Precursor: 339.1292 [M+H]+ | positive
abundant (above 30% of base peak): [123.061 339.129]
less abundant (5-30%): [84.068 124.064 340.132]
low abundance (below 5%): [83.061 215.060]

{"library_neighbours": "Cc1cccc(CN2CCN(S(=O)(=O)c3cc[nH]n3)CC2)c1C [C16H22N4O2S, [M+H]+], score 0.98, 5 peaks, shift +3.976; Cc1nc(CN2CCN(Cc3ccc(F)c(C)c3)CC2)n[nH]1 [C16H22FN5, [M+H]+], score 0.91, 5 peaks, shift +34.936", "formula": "C15H19FN4O2S", "precursor_ion": "C15H20FN4O2S+", "fragments": "123.061 C8H8F+; 84.068 C4H8N2+", "groups": "tertiary amine, sulfonamide, benzene ring, piperazine, pyrazole, aryl fluoride", "smiles": "Cc1cc(CN2CCN(S(=O)(=O)c3cc[nH]n3)CC2)ccc1F", "instrument": "Bruker timsTOF Pro 2", "collision_energy": "20 eV", "ccs": "176.1"}
